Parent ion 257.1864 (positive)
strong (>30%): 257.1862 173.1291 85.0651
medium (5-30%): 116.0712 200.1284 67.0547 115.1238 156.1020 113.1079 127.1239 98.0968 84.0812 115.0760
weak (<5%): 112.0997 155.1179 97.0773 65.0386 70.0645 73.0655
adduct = [M+H]+
formula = C13H24N2O3
precursor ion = C13H25N2O3+
smiles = C1COC(COCC(=O)N2CC(C)NC(C)C2)C1
instrument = Bruker timsTOF Pro 2
collision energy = 20/40/60 eV combined
ccs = 159.4
